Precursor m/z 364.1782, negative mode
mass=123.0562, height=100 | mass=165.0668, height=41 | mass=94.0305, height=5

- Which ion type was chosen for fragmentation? [M-H]-
- Formula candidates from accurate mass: C20H23N5O2 (+0.8 ppm), C12H27F4N5OS (-4.8 ppm), C14H27F4NO5 (+8.1 ppm), C18H33Cl2NO2 (-9.2 ppm); 41 CHNOPSFCl formulas within 10 ppm
- Which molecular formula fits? C20H23N5O2
- Product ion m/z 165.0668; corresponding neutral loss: C12H13N3
- Identify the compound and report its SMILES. CC(=O)NCc1cc(OC2CCN(Cc3cccc4cn[nH]c34)C2)ccn1
- Compound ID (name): N-{[4-({1-[(1H-indazol-7-yl)methyl]pyrrolidin-3-yl}oxy)pyridin-2-yl]methyl}acetamide
- Instrument: Bruker timsTOF Pro 2
- Energy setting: 40 eV
- CCS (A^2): 184.9
